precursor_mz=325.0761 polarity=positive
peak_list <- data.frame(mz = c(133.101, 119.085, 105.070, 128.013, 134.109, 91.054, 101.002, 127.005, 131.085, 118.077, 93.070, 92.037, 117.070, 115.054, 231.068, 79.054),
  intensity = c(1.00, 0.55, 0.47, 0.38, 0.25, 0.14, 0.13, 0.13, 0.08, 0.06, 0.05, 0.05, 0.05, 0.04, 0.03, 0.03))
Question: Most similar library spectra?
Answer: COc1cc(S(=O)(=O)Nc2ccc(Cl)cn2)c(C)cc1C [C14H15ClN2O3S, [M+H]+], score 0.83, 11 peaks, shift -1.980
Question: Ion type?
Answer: [M+H]+
Question: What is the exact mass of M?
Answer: 324.0699
Question: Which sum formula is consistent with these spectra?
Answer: C15H17ClN2O2S
Question: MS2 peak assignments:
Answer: 134.109 C10H14+; 133.101 C10H13+; 131.085 C10H11+; 127.005 C5H4ClN2+; 119.085 C9H11+; 118.077 C9H10+; 117.070 C9H9+; 92.037 C5H4N2+
Question: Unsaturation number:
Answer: 8
Question: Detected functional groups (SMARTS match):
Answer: sulfonamide; benzene ring; pyridine; aryl chloride
Question: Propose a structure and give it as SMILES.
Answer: Cc1cc(C)c(C)c(S(=O)(=O)Nc2ccc(Cl)cn2)c1C
Question: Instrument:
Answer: Orbitrap ID-X
Question: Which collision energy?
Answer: NCE 60
